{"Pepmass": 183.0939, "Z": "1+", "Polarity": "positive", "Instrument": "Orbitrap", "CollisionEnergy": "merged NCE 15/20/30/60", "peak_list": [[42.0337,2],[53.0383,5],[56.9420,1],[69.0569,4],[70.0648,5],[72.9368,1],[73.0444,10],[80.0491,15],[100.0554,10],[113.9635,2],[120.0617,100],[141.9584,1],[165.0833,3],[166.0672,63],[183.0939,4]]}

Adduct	[M+H]+
Formula	C6H12F2N2O2
Smiles	NCCCC(N)(C(=O)O)C(F)F
Name	Eflornithine
